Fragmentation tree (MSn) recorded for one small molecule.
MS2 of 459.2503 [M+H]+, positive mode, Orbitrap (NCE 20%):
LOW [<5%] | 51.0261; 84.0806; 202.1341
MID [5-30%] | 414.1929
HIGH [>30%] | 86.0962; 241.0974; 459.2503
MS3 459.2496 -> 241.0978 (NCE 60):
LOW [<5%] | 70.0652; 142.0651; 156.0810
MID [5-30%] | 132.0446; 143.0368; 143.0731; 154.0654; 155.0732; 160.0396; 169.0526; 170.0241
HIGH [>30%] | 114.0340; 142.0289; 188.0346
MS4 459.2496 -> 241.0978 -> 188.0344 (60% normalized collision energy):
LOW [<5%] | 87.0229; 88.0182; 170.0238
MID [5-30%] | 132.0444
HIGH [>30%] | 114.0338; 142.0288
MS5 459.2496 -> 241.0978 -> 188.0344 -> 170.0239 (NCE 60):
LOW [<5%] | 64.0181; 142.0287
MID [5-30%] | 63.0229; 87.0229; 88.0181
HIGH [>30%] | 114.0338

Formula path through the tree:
C26H31N6O2+ -(C12H18N4)-> C14H13N2O2+
FORMULA: C26H30N6O2
SMILES: CC1CCNC(=O)c2cc3ccc(C(=O)Nc4nc5ccccc5n4CCCN(C)C)cc3n21
